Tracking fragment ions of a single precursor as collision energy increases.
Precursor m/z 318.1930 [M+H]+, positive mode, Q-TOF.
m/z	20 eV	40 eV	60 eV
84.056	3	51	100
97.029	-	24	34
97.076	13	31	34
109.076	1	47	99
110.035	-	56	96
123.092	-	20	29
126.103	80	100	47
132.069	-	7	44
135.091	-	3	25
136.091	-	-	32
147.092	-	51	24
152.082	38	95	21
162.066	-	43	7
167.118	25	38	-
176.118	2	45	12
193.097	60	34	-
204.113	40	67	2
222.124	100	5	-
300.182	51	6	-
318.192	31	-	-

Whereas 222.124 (C11H16N3O2+) is the most intense fragment under gentle conditions, 84.056 (C3H6N3+) prevails under harsh ones.
1. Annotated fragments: 300.182 C16H22N5O+; 222.124 C11H16N3O2+; 204.113 C11H14N3O+; 193.097 C10H13N2O2+; 176.118 C10H14N3+; 167.118 C9H15N2O+; 162.066 C8H8N3O+; 152.082 C7H10N3O+
2. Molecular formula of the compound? C16H23N5O2
3. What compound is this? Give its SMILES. C(C)(C)c1cc(NC(=O)C2CCOC2c2cnn(C)c2C)[nH]n1
